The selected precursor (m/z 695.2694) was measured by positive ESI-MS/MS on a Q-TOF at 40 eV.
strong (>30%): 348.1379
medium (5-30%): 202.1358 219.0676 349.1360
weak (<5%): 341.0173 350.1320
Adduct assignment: [2M+H]+
Formula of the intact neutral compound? C17H21N3O3S
Assign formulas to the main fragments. 348.1379 C17H22N3O3S+
Structure, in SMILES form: CN(c1cccc(C#N)c1)C1CCN(C(=O)C2CCS(=O)(=O)C2)C1
